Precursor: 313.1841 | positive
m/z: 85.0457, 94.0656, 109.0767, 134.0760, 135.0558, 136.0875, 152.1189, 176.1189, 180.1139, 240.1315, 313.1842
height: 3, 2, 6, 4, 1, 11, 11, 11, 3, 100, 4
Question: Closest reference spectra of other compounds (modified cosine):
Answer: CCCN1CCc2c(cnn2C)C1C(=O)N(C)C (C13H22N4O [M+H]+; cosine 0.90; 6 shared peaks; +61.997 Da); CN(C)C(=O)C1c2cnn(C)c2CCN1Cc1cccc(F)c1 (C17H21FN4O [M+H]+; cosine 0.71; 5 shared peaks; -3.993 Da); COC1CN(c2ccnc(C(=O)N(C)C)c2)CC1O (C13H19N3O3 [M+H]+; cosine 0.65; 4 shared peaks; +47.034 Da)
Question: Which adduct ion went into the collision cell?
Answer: [M+H]+
Question: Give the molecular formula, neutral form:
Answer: C15H22F2N4O
Question: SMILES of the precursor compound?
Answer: CN(C)C(=O)C1c2cnn(C)c2CCN1CC1CC(F)(F)C1
Question: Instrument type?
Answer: Bruker timsTOF Pro 2
Question: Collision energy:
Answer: stepped 20/40/60 eV
Question: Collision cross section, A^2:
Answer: 171.0
